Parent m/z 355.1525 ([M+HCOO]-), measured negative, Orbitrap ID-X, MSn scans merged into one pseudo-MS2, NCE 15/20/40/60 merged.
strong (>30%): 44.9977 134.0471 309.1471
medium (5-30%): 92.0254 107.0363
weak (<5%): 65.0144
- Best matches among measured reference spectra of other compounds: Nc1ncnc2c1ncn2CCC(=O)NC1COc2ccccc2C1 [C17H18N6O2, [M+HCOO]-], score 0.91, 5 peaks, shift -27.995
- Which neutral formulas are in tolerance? C16H18N6O (+0.3 ppm), C15H31ClS2 (-4.1 ppm), C15H22F4O2 (-4.2 ppm); 17 CHNOPSFCl formulas within 5 ppm
- Which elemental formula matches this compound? C16H18N6O
- Elucidated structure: CC(NC(=O)CCn1cnc2c(N)ncnc21)c1ccccc1
